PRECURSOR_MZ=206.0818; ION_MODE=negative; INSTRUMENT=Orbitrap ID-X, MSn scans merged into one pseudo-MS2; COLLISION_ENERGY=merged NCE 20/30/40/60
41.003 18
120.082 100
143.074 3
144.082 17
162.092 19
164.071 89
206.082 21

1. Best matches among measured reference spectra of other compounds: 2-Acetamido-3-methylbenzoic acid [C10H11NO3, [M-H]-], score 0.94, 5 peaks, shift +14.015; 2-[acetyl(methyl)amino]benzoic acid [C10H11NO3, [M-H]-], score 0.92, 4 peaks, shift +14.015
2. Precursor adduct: [M-H]-
3. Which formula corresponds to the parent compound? C11H13NO3
4. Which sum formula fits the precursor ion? C11H12NO3-
5. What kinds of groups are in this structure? carboxylic acid, amide, benzene ring
6. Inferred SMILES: CC(=O)Nc1c(C)cc(C)cc1C(=O)O
